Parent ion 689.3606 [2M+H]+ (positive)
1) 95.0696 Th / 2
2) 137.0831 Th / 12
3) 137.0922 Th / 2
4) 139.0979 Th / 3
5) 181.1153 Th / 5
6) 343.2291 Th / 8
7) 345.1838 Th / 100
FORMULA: C17H21FN6O
FRAGMENTS: 345.1838 C17H22FN6O+
SMILES: Cc1nnc2n1CC(C(=O)N1CCN(c3ccccc3F)CC1)NC2
INSTRUMENT: Bruker timsTOF Pro 2
COLLISION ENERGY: 20/40/60 eV combined
CCS: 279.4
